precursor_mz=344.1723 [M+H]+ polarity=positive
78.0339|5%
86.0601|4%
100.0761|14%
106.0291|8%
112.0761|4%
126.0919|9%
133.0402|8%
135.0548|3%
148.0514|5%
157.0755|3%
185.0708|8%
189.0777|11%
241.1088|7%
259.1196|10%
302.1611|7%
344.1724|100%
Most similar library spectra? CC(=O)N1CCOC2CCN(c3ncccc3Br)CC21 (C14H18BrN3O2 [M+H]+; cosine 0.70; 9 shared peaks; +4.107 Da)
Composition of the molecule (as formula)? C17H21N5O3
Major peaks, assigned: 302.1611 C15H20N5O2+; 259.1196 C13H15N4O2+; 241.1088 C13H13N4O+; 189.0777 C9H9N4O+; 126.0919 C7H12NO+; 106.0291 C6H4NO+; 100.0761 C5H10NO+; 78.0339 C5H4N+
Which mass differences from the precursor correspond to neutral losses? C2H2O (ketene) to 302.1611
How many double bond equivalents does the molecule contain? 10
Putative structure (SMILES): CC(=O)N1CCOC2CCN(c3ncccc3-c3nc(C)no3)CC21
Which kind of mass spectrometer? Bruker timsTOF Pro 2
CE: stepped 20/40/60 eV
Collision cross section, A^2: 176.2
